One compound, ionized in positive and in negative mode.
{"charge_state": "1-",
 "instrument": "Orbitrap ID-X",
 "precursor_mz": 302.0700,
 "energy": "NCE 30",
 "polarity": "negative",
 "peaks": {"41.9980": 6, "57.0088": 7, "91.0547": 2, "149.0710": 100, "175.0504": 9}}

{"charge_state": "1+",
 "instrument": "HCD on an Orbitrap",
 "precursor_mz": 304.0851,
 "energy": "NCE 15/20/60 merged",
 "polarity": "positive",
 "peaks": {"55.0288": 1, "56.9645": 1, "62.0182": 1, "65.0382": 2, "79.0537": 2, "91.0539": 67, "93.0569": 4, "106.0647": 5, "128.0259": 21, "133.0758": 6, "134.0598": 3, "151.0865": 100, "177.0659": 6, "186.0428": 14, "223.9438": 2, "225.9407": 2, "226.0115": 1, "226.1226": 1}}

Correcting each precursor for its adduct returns 303.0773 from 302.0700 as [M-H]-; 303.0778 from 304.0851 as [M+H]+.
FORMULA: C15H14ClN3O2
FRAGMENTS: from the [M+H]+ precursor, 186.0428 C7H9ClN3O+, 151.0865 C8H11N2O+, 133.0758 C8H9N2+, 128.0259 C6H7ClN+, 91.0539 C7H7+
SMILES: O=C(Cc1ccccc1)NNC(=O)Nc1cccc(Cl)c1
